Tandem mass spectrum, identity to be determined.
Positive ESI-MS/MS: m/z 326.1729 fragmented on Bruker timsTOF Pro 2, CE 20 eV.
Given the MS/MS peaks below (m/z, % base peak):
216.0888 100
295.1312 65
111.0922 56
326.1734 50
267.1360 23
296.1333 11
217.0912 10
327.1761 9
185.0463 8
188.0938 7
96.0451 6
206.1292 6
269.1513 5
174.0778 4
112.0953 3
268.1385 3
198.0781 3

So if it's [M+H]+, the molecule itself is 326.1729 - 1.0073 = 325.1656 Da.
Neutral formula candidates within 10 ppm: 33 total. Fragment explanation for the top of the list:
C16H19N7O +1.6 ppm, 88%
C8H20F5N7O +2.1 ppm, 61%
C12H24FN3O6 +2.2 ppm, 81%
C16H27N3S2 +3.0 ppm, 72%
C9H24N7O4P +8.9 ppm, 52%
Of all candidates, C16H19N7O explains the product ions best (+1.6 ppm, RDBE 11).
Formulas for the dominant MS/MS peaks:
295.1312 C15H15N6O+, loss of methylamine (CH5N)
267.1360 C14H15N6+, loss of C2H5NO
216.0888 C10H10N5O+, loss of C6H10N2
188.0938 C9H10N5+, loss of C7H10N2O
185.0463 C9H5N4O+, loss of C7H15N3
111.0922 C6H11N2+, loss of C10H9N5O
96.0451 C5H6NO+, loss of C11H14N6
Fragments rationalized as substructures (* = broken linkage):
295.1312 *C(=O)CC(Nc1cnc(C#N)cn1)C(*)c1c(C)nn(C)c1C
267.1360 *CC(Nc1cnc(C#N)cn1)C(*)c1c(C)nn(C)c1C
216.0888 *C1C(Nc2cnc(C#N)cn2)CC(=O)N1C
111.0922 *c1c(C)nn(C)c1C
Conclusion: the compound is Cc1nn(C)c(C)c1C1C(Nc2cnc(C#N)cn2)CC(=O)N1C, formula C16H19N7O.
